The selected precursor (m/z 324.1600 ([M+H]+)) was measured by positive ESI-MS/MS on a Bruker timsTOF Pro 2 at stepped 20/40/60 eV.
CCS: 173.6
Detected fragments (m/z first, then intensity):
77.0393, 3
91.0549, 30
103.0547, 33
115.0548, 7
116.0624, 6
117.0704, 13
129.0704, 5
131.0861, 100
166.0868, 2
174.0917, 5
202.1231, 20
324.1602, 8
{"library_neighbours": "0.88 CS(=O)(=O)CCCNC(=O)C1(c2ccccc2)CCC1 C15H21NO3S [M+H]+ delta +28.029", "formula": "C20H21NO3", "fragments": "131.0861 C10H11+; 103.0547 C8H7+; 91.0549 C7H7+", "smiles": "O=C(N1CCOc2ccc(O)cc2C1)C1(c2ccccc2)CCC1", "name": "4-(1-phenylcyclobutanecarbonyl)-2,3,4,5-tetrahydro-1,4-benzoxazepin-7-ol"}
